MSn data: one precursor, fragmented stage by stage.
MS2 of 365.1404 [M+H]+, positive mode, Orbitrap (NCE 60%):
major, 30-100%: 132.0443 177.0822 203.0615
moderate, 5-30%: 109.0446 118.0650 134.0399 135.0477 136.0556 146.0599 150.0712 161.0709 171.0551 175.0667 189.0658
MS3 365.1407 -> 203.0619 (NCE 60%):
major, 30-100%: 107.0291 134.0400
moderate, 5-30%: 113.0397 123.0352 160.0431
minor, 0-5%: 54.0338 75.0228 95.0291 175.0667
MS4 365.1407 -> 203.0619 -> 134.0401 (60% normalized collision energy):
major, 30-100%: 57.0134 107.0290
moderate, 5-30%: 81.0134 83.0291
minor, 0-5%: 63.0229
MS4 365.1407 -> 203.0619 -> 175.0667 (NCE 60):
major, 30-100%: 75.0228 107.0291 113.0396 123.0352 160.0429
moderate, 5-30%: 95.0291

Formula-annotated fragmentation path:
C20H18FN4O2+ -(C9H10N2O)-> C11H8FN2O+ -(CO)-> C10H8FN2+
Which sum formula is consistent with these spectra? C20H17FN4O2. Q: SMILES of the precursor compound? Cn1nc(-c2ccc(F)cc2)cc1C(=O)Nc1ccc2c(c1)C(=O)NCC2.
